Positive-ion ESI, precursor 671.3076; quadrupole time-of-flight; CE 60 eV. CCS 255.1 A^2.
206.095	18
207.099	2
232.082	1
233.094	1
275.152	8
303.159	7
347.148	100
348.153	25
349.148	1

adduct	[2M+Na]+
formula	C18H20N4O2
smiles	CCCc1nn(Cc2nn(-c3ccccc3)c3c2CCC3)c(=O)o1
